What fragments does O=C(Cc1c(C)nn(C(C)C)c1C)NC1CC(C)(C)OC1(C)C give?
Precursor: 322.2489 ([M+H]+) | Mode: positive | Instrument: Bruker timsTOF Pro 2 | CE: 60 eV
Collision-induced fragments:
67.055(43) <C5H7+>
68.050(66) <C4H6N+>
70.065(24) <C4H8N+>
81.070(39) <C6H9+>
109.076(1000) <C6H9N2+>
126.128(35) <C8H16N+>
137.072(84) <C7H9N2O+>
Ion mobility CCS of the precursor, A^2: 190.7
